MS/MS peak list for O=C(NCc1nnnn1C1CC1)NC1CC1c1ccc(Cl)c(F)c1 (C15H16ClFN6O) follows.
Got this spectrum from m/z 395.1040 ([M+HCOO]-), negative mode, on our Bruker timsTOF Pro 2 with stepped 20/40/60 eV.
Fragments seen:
**strong** 164.058 [C6H6N5O-] / 349.099 [C15H15ClFN6O-]
**medium** 184.034 [C9H8ClFN-] / 286.087 / 306.082
**weak** 81.046 [C4H5N2-] / 128.991 [C6H3ClF-] / 136.051 / 182.017 [C9H6ClFN-]
